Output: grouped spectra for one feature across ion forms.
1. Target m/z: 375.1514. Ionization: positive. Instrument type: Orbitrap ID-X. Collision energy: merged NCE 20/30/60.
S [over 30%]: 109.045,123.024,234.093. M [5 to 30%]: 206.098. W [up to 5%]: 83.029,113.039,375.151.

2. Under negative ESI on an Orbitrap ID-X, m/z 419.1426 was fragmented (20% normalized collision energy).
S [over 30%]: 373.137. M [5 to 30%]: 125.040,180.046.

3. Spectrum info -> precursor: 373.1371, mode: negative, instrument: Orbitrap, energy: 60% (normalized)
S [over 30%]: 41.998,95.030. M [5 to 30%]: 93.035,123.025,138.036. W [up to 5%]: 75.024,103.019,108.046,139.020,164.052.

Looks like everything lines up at 374.1441 from 375.1514 as [M+H]+, 374.1444 from 419.1426 as [M+HCOO]-, 374.1444 from 373.1371 as [M-H]- neutral.
Question: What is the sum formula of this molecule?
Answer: C20H20F2N2O3
Question: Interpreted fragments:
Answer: from the [M+H]+ precursor, 234.093 C13H13FNO2+; 206.098 C12H13FNO+; 123.024 C7H4FO+; 109.045 C7H6F+
Question: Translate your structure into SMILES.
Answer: O=C(NOCc1ccc(F)cc1)C1CCCN(C(=O)c2ccc(F)cc2)C1
